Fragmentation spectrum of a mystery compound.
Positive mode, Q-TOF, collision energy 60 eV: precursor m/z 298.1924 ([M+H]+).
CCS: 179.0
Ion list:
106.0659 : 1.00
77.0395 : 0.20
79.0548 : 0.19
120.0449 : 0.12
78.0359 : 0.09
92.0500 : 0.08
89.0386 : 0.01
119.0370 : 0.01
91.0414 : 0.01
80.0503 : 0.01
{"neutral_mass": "297.1841", "precursor_ion": "C18H24N3O+", "diagnostic_ions": "77.0395 = phenyl", "formula": "C18H23N3O", "groups": "amide, aniline nitrogen, benzene ring, pyridine", "smiles": "CCN(CC)C(=O)c1ccc(NCc2cccnc2C)cc1"}
